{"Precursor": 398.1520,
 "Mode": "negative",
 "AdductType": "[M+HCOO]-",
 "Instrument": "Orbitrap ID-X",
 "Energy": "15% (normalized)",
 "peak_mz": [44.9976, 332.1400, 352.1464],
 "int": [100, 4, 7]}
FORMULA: C17H21F2N3O3
SMILES: O=C(NC1CC1)C1CCCN(C(=O)c2cccc(OCC(F)F)n2)C1
